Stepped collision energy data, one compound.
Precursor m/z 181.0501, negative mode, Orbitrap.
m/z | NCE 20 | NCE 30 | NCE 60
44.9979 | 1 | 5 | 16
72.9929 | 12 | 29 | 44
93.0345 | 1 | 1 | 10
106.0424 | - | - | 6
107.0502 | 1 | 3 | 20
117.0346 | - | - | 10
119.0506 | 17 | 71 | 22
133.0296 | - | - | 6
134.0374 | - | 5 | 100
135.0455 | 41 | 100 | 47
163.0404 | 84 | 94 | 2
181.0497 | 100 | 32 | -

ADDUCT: [M-H]-
FORMULA: C9H10O4
CLASS: Phenylpropanoids and polyketides > Phenylpropanoic acids
SMILES: O=C(O)C(O)Cc1ccc(O)cc1
NAME: (+-)-3-(4-Hydroxyphenyl)lactic acid
REPORTED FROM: Homo sapiens
